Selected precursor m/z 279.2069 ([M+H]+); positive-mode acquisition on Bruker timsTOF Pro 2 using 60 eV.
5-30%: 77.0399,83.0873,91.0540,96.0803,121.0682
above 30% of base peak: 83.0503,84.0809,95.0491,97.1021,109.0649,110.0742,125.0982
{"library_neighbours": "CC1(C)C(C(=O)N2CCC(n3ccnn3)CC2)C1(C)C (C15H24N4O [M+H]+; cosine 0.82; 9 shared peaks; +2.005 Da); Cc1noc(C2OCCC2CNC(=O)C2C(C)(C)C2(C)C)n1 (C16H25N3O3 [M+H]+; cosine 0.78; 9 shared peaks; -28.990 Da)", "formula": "C16H26N2O2", "smiles": "CC1(C)C(C(=O)NC2CCC(=O)NC23CCC3)C1(C)C", "name": "2,2,3,3-tetramethyl-N-{6-oxo-5-azaspiro[3.5]nonan-9-yl}cyclopropane-1-carboxamide"}
